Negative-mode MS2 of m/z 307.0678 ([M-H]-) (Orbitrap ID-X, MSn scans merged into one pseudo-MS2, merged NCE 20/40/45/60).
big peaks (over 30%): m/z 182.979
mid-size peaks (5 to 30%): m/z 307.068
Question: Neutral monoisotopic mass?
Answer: 308.0750
Question: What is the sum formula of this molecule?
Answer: C15H17ClN2OS
Question: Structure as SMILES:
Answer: C1CCC(CCC(=O)Nc2nc3ccc(Cl)cc3s2)C1
